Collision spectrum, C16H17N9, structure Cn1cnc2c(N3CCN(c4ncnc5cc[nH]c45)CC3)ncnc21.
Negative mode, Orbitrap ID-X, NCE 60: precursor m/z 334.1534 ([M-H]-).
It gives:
m/z (Th): 91.0295,121.0512,133.0386,133.0513,148.0620,159.0667,185.0823
Abund: 0.05,0.06,0.14,0.02,1.00,0.24,0.06
